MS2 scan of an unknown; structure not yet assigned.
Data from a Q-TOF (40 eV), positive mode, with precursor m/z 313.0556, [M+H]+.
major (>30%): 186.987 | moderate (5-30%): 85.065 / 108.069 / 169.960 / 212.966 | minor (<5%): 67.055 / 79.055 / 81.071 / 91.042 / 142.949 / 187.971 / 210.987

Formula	C13H17BrN2O2
Smiles	Cc1cc(NC(=O)CC2CCCCO2)ncc1Br
